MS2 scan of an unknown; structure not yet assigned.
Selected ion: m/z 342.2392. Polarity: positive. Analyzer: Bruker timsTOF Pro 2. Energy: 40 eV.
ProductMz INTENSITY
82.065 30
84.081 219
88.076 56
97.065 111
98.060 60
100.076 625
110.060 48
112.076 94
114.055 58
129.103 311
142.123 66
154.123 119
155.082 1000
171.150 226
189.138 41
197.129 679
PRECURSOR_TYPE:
[M+H]+
Formula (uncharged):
C17H31N3O4
What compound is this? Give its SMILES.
COC1COCCC1CNC(=O)N1CC(C)C(N2CCOCC2)C1
